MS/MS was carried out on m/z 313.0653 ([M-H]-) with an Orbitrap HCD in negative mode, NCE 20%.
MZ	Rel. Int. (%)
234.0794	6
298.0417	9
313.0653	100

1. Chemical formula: C16H14N2O3S
2. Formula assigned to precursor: C16H13N2O3S-
3. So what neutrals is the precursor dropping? CH3 (a methyl radical) to 298.0417
4. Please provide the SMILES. COc1ccc(S(=O)(=O)Nc2ccncc2)c2ccccc12
